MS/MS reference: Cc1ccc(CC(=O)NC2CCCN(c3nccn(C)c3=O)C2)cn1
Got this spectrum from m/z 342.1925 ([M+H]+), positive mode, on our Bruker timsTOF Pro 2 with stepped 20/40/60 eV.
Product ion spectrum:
strong (>30%): 134.061 [C8H8NO+] 138.067 [C6H8N3O+] 164.083 [C8H10N3O+] 192.114 [C10H14N3O+] 209.141 [C10H17N4O+] 342.193 [C18H24N5O2+]
medium (5-30%): 84.081 [C5H10N+] 106.065 [C7H8N+] 111.056 [C5H7N2O+] 150.067 [C7H8N3O+] 151.088 [C8H11N2O+] 217.134 [C13H17N2O+]
weak (<5%): 77.039 [C6H5+] 83.060 [C4H7N2+] 126.066 [C5H8N3O+] 163.085 [C9H11N2O+]
Collision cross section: 177.6
